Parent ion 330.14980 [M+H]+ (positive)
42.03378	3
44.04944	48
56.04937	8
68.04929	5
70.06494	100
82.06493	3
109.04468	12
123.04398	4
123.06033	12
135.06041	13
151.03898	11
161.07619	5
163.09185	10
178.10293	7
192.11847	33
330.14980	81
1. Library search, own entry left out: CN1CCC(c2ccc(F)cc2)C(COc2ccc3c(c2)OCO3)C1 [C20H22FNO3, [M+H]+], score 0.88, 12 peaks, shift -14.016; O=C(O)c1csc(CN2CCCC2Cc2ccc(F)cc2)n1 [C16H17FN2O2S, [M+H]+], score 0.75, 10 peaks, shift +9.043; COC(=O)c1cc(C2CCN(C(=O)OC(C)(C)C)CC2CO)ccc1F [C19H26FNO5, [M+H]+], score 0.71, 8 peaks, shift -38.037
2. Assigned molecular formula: C19H20FNO3
3. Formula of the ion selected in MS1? C19H21FNO3+
4. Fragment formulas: 192.11847 C12H15FN+; 163.09185 C11H12F+; 151.03898 C8H7O3+; 135.06041 C9H8F+; 123.06033 C8H8F+; 109.04468 C7H6F+; 70.06494 C4H8N+; 44.04944 C2H6N+
5. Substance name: paroxetine
6. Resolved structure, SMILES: Fc1ccc(C2CCNCC2COc2ccc3c(c2)OCO3)cc1
7. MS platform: Orbitrap ID-X
8. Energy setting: NCE 20/45/60 merged
